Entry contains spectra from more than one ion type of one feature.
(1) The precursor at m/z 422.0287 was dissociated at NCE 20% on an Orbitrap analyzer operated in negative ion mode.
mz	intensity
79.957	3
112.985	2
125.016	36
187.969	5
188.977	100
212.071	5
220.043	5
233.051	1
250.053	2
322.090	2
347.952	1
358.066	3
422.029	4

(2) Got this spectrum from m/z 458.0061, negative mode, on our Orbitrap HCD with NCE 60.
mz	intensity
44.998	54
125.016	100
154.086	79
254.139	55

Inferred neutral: 423.0360 from 422.0287 as [M-H]-; 423.0367 from 458.0061 as [M+Cl]-
{"formula": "C19H18ClNO4S2", "smiles": "O=C(NCCc1cccs1)c1ccc(CS(=O)(=O)Cc2ccccc2Cl)o1"}
